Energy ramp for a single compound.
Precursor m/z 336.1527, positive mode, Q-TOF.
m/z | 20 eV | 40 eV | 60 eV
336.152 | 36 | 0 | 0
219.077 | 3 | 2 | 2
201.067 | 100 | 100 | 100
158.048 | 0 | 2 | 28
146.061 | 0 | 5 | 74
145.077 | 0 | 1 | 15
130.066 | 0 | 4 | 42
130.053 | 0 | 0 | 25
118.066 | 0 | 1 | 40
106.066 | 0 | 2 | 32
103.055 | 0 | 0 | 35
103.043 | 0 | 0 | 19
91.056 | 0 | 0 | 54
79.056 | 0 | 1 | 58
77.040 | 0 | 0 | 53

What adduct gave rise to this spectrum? [M+H]+
Annotate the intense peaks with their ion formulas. 201.067 C11H9N2O2+; 130.066 C6H9FNO+; 103.043 C4H6FNO+
Assigned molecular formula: C17H19F2N3O2
Connectivity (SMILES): Cc1ccc(-n2[nH]c(C(=O)N3CCCCC3C(F)F)cc2=O)cc1
